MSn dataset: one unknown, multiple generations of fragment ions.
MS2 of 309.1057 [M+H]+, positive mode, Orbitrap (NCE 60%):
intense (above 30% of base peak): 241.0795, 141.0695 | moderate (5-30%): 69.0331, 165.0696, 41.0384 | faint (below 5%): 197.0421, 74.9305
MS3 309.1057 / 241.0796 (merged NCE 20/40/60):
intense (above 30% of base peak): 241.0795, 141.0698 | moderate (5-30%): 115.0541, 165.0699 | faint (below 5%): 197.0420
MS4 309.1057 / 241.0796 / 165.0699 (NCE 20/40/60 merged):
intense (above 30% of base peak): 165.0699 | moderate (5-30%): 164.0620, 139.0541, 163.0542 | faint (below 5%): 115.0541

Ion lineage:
C18H17N2OS+, minus C4H4O gives C14H13N2S+
Identify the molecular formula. C18H16N2OS
Please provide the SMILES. O=C(Nc1ncc(Cc2cccc3ccccc23)s1)C1CC1
